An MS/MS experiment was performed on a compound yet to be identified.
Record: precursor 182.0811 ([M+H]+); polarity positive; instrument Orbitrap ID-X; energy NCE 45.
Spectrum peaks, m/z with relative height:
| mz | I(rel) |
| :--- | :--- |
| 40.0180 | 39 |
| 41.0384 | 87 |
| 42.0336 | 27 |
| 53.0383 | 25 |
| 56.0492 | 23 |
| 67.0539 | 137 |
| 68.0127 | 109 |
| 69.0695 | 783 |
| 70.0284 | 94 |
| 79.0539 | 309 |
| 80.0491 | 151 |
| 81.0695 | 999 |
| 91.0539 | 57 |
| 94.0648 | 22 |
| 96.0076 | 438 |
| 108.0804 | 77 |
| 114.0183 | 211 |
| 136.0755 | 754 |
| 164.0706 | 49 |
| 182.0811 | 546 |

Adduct [M+H]+ -> M = 182.0811 - 1.0073 = 181.0738 Da
A 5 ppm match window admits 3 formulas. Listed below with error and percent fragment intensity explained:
C9H11NO3 -0.4 ppm, 100%
C7H13F2NS +0.8 ppm, 53%
C4H12ClN5O +4.3 ppm, 3%
In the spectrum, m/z 136.0755 is attributed to C8H10NO+ from C9H11NO3, which C7H13F2NS cannot reproduce.
Chosen: C9H11NO3. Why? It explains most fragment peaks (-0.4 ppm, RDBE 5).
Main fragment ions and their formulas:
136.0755 C8H10NO+, loss of formic acid (or H2O + CO) (CH2O2)
114.0183 C4H4NO3+, loss of C5H8
96.0076 C4H2NO2+, loss of C5H10O
80.0491 C5H6N+, loss of C4H6O3
69.0695 C5H9+, loss of C4H3NO3
68.0127 C3H2NO+, loss of C6H10O2
67.0539 C5H7+, loss of C4H5NO3
Assigned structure O=C(O)c1coc(C2CCCC2)n1; molecular formula C9H11NO3.
